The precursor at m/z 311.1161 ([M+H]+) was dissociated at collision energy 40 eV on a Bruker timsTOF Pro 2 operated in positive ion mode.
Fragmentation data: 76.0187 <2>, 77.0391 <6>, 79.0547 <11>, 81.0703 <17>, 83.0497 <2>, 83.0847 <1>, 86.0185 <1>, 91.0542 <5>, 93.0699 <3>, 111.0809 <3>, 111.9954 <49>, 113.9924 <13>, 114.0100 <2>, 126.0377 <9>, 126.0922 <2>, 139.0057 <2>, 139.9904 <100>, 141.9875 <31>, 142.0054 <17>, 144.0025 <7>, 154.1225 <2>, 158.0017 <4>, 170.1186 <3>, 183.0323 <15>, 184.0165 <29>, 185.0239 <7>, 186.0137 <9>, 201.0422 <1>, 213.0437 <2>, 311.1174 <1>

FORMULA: C15H19ClN2O3
RDBE: 7
GROUPS: amide; pyridine; aryl chloride
SMILES: Clc1cncc(C(=O)N2CCOCC3(CCOCC3)C2)c1
NAME: 11-(5-chloropyridine-3-carbonyl)-3,8-dioxa-11-azaspiro[5.6]dodecane
